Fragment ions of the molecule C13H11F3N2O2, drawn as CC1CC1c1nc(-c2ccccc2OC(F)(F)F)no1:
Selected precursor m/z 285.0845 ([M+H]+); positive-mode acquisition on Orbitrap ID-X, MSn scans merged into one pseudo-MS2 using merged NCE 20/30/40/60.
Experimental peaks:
MAJOR, > 30 %: 83.0490, 55.0541
MODERATE, 5–30 %: 285.0845, 265.0784
MINOR, ≤ 5 %: 55.0177, 53.0384
